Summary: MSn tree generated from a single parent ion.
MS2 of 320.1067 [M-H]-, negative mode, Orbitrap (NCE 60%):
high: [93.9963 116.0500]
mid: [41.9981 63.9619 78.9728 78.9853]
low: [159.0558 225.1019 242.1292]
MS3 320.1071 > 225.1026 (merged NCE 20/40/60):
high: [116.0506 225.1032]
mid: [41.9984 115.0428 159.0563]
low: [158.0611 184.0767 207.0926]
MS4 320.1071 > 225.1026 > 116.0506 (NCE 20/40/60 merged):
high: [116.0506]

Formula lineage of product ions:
C15H18N3O3S- -(CH5NO2S)-> C14H13N2O- -(C6H7NO)-> C8H6N-
formula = C15H19N3O3S
smiles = c1cccc2[nH]c(C(=O)NC3CCCN(S(C)(=O)=O)C3)cc12
